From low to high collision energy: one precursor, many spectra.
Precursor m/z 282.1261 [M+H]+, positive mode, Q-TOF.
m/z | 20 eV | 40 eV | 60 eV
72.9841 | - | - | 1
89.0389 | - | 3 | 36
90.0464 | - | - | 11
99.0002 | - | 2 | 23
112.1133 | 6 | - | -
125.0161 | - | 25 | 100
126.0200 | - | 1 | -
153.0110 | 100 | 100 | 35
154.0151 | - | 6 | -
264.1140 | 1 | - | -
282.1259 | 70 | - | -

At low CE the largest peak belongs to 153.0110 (C8H6ClO+); by high CE, 125.0161 (C7H6Cl+) is largest.
Which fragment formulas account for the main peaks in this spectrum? 153.0110 C8H6ClO+; 125.0161 C7H6Cl+; 90.0464 C7H6+; 89.0389 C7H5+. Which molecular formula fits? C15H20ClNO2. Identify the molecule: [1-(2-chloro-4-methylbenzoyl)-6-methylpiperidin-3-yl]methanol. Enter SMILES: Cc1ccc(C(=O)N2CC(CO)CCC2C)c(Cl)c1.
